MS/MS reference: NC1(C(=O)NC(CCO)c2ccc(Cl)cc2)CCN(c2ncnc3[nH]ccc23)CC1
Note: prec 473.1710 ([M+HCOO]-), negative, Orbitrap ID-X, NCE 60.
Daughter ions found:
41.9981 6
70.0658 6
91.0297 7
106.0405 2
132.0438 2
133.0516 100
145.0516 48
199.0982 5
214.1094 4
216.1246 7
259.1304 5
